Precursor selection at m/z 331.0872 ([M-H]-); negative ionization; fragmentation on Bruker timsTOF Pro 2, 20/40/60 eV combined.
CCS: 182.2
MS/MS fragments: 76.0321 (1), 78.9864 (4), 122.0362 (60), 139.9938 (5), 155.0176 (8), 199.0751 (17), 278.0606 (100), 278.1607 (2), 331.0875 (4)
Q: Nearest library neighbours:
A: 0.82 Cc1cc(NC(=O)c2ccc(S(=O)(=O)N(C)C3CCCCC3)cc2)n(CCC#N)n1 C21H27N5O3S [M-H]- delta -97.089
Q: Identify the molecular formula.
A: C15H16N4O3S
Q: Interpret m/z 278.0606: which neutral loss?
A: C3H3N
Q: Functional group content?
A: amide; sulfone; nitrile; benzene ring; pyrazole
Q: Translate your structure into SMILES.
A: c1cc(C(=O)Nc2cc(C)nn2CCC#N)ccc1S(C)(=O)=O
Q: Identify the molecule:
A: N-[1-(2-cyanoethyl)-3-methyl-1H-pyrazol-5-yl]-4-methanesulfonylbenzamide
